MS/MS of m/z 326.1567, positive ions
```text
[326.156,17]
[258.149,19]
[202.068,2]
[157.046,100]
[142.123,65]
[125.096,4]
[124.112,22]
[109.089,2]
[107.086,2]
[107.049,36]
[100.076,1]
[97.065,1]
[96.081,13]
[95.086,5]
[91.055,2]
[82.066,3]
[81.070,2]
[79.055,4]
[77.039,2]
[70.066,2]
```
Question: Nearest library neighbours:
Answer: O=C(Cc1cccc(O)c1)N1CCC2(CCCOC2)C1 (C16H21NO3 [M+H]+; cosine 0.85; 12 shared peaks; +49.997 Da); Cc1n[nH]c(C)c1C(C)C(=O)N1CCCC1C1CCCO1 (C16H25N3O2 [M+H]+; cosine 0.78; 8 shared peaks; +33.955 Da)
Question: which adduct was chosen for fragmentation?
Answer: [M+H]+
Question: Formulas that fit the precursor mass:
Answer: C17H21F2NO3 (+1.5 ppm), C12H25ClFN5S (-2.8 ppm), C9H20FN7O5 (-4.8 ppm), C14H25F2NO3S (-8.9 ppm), C16H23NO6 (-9.6 ppm); 33 CHNOPSFCl formulas within 10 ppm
Question: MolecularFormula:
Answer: C17H21F2NO3
Question: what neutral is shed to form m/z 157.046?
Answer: C9H15NO2
Question: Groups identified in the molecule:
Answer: amide, benzene ring, pyrrolidine
Question: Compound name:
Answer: 2-[4-(difluoromethoxy)phenyl]-1-{7-oxa-2-azaspiro[4.5]decan-2-yl}ethan-1-one
Question: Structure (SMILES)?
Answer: C1COCC2(C1)CCN(C(=O)Cc1ccc(OC(F)F)cc1)C2
Question: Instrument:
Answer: Bruker timsTOF Pro 2
Question: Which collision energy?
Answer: 40 eV
Question: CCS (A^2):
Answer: 179.6
